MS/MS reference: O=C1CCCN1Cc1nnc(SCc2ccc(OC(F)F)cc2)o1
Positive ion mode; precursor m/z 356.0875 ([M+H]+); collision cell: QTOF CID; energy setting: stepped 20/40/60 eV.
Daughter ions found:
m/z        Intensität Zuordnung
77.039     5          C6H5+
98.061     3          C5H8NO+
107.050    100
126.056    3
157.047    95         C8H7F2O+
174.092    3
336.082    10         C15H15FN3O3S+
356.088    3          C15H16F2N3O3S+
